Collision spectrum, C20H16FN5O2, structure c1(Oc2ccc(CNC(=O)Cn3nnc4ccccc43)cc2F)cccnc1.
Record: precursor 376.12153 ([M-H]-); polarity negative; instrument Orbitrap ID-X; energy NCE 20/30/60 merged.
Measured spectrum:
mz: [44.99775, 90.03486, 92.05004, 94.02937, 118.04059, 132.05656, 136.02013, 215.06200, 243.05689, 376.12118]
h: [0.03, 0.03, 0.28, 0.04, 1.00, 0.03, 0.03, 0.09, 0.49, 0.81]
